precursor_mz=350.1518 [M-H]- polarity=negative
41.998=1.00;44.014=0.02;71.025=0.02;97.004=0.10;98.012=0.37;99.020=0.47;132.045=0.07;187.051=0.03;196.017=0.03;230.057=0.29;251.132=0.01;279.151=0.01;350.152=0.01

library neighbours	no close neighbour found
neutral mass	351.1583
formula	C20H21N3O3
precursor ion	C20H20N3O3-
fragments	230.057 C11H8N3O3-, 99.020 C3H3N2O2-, 98.012 C3H2N2O2-, 97.004 C3HN2O2-, 41.998 CNO-
rdbe	12
smiles	CC(C)(C(=O)Nc1ccc(CC2NC(=O)NC2=O)cc1)c1ccccc1
instrument	Orbitrap ID-X
collision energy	NCE 45
